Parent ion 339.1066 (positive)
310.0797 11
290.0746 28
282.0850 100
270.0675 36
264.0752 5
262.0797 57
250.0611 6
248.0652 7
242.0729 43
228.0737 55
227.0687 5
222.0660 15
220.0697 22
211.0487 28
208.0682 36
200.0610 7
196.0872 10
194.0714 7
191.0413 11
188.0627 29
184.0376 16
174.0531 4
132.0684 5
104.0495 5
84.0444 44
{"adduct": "[M+H]+", "formula": "C15H13F3N4O2", "fragments": "282.0850 C13H11F3N3O+; 228.0737 C10H9F3N3+; 84.0444 C4H6NO+", "smiles": "O=C1CC(C(=O)Nc2cnn(-c3ccccc3)c2C(F)(F)F)CN1", "instrument": "Bruker timsTOF Pro 2", "collision_energy": "40 eV", "ccs": "174.2"}
